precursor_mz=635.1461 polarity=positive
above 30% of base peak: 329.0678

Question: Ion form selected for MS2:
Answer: [2M+Na]+
Question: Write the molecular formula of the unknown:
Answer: C13H14N4O3S
Question: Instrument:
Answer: Bruker timsTOF Pro 2
Question: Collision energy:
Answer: stepped 20/40/60 eV
Question: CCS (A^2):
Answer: 229.0
